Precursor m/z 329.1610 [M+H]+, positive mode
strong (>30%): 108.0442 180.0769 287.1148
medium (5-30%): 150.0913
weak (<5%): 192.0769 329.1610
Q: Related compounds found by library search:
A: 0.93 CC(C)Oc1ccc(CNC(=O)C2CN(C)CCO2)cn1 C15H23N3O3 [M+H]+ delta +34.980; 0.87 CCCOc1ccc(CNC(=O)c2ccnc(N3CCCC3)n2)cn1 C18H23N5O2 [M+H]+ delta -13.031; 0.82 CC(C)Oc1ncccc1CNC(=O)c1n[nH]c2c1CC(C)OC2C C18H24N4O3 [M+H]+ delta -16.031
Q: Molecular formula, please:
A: C17H20N4O3
Q: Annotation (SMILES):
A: CC(C)Oc1ncccc1CNC(=O)c1cc2c(nn1)CCOC2
Q: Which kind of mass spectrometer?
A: Orbitrap ID-X
Q: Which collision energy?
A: NCE 20
